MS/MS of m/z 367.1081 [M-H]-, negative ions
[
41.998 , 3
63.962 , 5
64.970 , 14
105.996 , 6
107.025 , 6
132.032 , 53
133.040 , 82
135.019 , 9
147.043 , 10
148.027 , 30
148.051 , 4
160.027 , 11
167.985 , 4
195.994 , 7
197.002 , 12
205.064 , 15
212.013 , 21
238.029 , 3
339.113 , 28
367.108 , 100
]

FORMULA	C15H20N4O5S
FRAGMENTS	339.113 C14H19N4O4S-; 212.013 C7H6N3O3S-; 205.064 C7H13N2O3S-; 133.040 C7H5N2O-; 132.032 C7H4N2O-
NEUTRAL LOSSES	CO (carbon monoxide) to 339.113
SMILES	CC(NS(=O)(=O)c1ccc2[nH]c(=O)c(=O)[nH]c2c1)C(=O)NC(C)(C)C
INSTRUMENT	Orbitrap ID-X
COLLISION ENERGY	stepped or merged NCE 20/45/60
